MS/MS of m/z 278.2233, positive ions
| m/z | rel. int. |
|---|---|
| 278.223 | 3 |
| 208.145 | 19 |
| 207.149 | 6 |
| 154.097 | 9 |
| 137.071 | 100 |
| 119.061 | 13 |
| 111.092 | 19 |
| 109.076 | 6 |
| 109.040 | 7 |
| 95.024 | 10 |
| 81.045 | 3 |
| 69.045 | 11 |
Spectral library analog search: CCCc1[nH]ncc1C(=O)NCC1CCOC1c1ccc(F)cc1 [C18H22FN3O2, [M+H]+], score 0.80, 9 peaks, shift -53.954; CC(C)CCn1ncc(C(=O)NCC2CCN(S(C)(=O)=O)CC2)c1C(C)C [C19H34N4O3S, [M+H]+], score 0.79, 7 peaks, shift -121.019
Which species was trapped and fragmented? [M+H]+
Formula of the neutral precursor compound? C16H27N3O
MS2 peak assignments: 208.145 C11H18N3O+; 137.071 C7H9N2O+; 111.092 C6H11N2+
Proposed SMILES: CC(C)CCn1ncc(C(=O)NCC2CC2)c1C(C)C
Which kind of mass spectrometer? Bruker timsTOF Pro 2
Collision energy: 40 eV
CCS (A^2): 176.1
